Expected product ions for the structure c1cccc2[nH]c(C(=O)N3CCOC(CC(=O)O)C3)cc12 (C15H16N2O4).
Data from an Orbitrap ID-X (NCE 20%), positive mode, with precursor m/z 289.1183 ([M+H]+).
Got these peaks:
86.0597	3 (C4H8NO+)
88.0389	7 (C3H6NO2+)
110.0597	2 (C6H8NO+)
128.0701	43 (C6H10NO2+)
130.0494	3 (C5H8NO3+)
144.0440	100 (C9H6NO+)
146.0807	9 (C6H12NO3+)
271.1076	3 (C15H15N2O3+)
289.1185	4 (C15H17N2O4+)
